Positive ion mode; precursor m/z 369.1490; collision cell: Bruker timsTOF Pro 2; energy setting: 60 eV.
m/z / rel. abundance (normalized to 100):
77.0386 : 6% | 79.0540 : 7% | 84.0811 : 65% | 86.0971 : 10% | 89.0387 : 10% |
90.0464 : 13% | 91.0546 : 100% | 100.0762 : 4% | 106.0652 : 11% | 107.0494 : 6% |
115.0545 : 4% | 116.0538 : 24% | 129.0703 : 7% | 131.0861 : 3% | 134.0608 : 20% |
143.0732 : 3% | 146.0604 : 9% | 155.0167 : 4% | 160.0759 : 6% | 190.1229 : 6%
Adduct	[M+H]+
Neutral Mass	368.1406
Formula	C17H24N2O5S
Rdbe	7
Groups	carboxylic acid, amide, sulfonamide, benzene ring, piperidine
Smiles	CC(C)(C(=O)O)C(=O)NCc1cccc(S(=O)(=O)N2CCCCC2)c1
